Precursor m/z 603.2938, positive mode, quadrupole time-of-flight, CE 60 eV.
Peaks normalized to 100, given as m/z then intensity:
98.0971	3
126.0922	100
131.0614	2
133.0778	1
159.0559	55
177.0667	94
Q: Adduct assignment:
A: [2M+H]+
Q: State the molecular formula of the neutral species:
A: C16H19N3O3
Q: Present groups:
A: ester, lactam, benzene ring, imidazole
Q: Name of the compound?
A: 2-(2-oxopiperidin-1-yl)ethyl 1-methyl-1H-1,3-benzodiazole-5-carboxylate
Q: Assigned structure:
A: Cn1cnc2cc(C(=O)OCCN3CCCCC3=O)ccc21
